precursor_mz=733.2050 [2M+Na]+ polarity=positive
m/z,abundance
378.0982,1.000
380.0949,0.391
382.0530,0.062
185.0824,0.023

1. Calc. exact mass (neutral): 355.1088
2. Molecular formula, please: C19H18ClN3O2
3. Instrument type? Bruker timsTOF Pro 2
4. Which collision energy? stepped 20/40/60 eV
5. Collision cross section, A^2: 264.1
